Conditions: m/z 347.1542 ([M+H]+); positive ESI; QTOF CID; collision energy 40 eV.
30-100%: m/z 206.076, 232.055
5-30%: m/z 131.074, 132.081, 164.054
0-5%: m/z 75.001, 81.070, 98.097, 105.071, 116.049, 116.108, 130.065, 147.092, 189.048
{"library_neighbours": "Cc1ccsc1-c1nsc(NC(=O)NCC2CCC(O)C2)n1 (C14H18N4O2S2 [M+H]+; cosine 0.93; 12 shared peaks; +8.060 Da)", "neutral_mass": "346.1463", "formula": "C17H22N4O2S", "smiles": "C1C(O)CCC1CNC(=O)Nc1nnc(-c2cc(C)cc(C)c2)s1"}
